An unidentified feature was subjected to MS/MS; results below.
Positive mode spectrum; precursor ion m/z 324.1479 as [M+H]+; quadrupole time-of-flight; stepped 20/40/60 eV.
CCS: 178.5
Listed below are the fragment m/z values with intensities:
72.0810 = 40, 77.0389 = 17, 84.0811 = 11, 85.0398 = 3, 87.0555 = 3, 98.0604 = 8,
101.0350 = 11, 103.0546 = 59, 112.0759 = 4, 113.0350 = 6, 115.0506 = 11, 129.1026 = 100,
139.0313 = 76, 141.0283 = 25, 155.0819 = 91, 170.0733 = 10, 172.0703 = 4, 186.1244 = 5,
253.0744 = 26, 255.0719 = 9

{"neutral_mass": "323.1401", "precursor_ion": "C16H23ClN3O2+", "fragments": "155.0819 C7H11N2O2+, 139.0313 C8H8Cl+, 129.1026 C6H13N2O+", "diagnostic_ions": "77.0389 = phenyl", "formula": "C16H22ClN3O2", "rdbe": "7", "groups": "amide; urea; benzene ring; pyrrolidine; aryl chloride", "smiles": "CC(c1cccc(Cl)c1)N(C)C(=O)NCC(=O)N1CCCC1"}
